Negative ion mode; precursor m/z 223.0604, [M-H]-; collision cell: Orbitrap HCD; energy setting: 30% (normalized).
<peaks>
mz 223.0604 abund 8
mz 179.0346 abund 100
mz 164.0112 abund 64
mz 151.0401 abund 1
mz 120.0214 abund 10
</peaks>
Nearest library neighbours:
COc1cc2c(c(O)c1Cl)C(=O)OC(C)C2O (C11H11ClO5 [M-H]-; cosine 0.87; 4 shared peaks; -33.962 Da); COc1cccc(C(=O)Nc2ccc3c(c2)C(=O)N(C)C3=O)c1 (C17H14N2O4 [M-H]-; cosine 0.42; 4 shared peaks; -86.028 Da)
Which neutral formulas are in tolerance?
C6H13ClN4O3 (+0.3 ppm), C9H14F2O2S (-2.6 ppm), C11H12O5 (-3.6 ppm), C7H8F4N4 (-3.7 ppm); 5 CHNOPSFCl formulas within 5 ppm
What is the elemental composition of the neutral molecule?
C11H12O5
Formula, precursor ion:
C11H11O5-
Interpreted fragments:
179.0346 C9H7O4-, 164.0112 C8H4O4-, 120.0214 C7H4O2-
RDBE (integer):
6
State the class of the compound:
Benzopyrans / 2-benzopyrans
Which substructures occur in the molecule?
lactone; phenol; alcohol; methoxy; benzene ring
Identified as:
4,8-dihydroxy-6-methoxy-3-methyl-3,4-dihydro-1h-isochromen-1-one
Identify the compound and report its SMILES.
COc1cc(O)c2c(c1)C(O)C(C)OC2=O
